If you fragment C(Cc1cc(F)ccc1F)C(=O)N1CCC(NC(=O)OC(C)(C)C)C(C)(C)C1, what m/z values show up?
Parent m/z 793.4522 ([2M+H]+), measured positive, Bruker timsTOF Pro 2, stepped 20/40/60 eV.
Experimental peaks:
112.113	20
173.129	10
280.151	19
297.178	11
323.157	3
341.167	100
CCS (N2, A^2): 290.8
